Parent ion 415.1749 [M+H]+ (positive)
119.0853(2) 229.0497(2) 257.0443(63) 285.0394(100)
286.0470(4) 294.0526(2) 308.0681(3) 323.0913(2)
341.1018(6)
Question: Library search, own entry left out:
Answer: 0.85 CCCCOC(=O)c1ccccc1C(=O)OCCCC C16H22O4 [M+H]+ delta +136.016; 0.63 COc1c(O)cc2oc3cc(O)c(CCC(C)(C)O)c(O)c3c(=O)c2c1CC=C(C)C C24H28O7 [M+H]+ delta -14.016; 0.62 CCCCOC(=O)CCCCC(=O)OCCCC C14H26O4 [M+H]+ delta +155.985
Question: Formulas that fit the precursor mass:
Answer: C23H26O7 (-0.6 ppm), C10H24F5N8O2P (-0.9 ppm), C16H29ClF2N4O2S (+2.0 ppm), C16H23F5N4O3 (-3.4 ppm); 72 CHNOPSFCl formulas within 5 ppm
Question: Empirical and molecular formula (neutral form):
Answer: C23H26O7
Question: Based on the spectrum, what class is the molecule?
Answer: Benzopyrans
Question: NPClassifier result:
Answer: Shikimates and Phenylpropanoids; Xanthones; Plant xanthones
Question: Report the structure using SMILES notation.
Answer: CC(C)=CCc1c(O)cc2oc3cc(O)c(O)c(CCC(C)(C)O)c3c(=O)c2c1O
Question: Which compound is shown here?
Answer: Garcinone C
Question: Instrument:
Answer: Orbitrap ID-X
Question: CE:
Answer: 60% (normalized)
